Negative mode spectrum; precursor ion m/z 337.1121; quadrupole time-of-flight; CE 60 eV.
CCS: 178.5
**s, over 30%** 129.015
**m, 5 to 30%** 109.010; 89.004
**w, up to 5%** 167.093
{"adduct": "[M-H]-", "formula": "C15H16F2N4O3", "smiles": "O=C(COc1cc(F)cc(F)c1)N1CCCCC1c1nc(=O)[nH][nH]1"}
